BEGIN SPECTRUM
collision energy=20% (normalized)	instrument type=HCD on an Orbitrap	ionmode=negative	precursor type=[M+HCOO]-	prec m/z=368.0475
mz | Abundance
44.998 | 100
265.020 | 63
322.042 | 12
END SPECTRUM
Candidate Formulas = C14H14ClN3O2S (-0.7 ppm), C11H17NO6S2 (-1.3 ppm), C14H11ClF5N (-2.2 ppm), C9H17ClF2NO5P (-2.5 ppm); 42 CHNOPSFCl formulas within 5 ppm
Formula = C14H14ClN3O2S
Fragments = 322.042 C14H13ClN3O2S-, 265.020 C12H10ClN2OS-
Smiles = CNC(=O)c1nc(C(=O)NCCc2ccc(Cl)cc2)cs1
Name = N4-[2-(4-CHLOROPHENYL)ETHYL]-N2-METHYL-1,3-THIAZOLE-2,4-DICARBOXAMIDE
